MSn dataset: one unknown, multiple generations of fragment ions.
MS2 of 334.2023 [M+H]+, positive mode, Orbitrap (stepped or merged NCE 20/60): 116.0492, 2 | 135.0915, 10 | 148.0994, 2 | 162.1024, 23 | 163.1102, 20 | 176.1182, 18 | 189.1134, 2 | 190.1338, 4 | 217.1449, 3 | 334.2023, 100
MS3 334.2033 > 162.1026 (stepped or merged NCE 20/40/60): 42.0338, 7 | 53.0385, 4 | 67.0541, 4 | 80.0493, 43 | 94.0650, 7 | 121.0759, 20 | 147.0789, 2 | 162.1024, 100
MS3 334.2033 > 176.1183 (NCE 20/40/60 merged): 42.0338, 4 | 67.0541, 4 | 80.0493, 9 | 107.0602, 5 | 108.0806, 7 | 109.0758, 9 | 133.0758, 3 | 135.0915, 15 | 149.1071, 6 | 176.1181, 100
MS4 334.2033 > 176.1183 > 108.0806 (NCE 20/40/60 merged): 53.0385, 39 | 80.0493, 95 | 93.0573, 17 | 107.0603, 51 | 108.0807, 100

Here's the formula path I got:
C20H24N5+ -(C11H12N2)-> C9H12N3+
C20H24N5+ -(C10H10N2)-> C10H14N3+
1. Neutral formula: C20H23N5
2. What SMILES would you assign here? Cc1nc2c(c(N3CCN(Cc4ccc(C#N)cc4)CC3)n1)CCC2
